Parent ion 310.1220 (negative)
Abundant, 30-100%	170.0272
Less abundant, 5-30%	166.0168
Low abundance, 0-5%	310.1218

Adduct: [M-H]-
Neutral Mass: 311.1304
Formula: C14H21N3O3S
Class: Benzenoids > Benzene and substituted derivatives > Benzenesulfonamides
Smiles: Cc1ccc(S(=O)(=O)NC(=O)NN2CCCCCC2)cc1
Name: tolazamide
Instrument: Orbitrap ID-X
Collision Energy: 30% (normalized)
